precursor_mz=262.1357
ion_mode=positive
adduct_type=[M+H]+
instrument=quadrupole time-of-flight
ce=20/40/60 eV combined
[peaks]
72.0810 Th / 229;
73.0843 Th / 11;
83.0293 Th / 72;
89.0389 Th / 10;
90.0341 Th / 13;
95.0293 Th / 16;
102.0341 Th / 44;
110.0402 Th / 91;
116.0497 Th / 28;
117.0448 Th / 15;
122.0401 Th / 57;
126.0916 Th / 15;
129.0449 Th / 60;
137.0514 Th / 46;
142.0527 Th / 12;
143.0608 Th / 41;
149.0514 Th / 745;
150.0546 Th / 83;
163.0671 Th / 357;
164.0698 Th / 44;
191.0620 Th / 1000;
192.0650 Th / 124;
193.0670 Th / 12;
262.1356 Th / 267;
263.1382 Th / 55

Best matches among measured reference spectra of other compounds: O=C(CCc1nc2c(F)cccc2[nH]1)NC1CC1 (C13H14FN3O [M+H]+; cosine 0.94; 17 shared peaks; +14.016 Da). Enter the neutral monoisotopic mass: 261.1277. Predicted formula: C14H16FN3O. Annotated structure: O=C(CCc1nc2c(F)cccc2[nH]1)N1CCCC1.
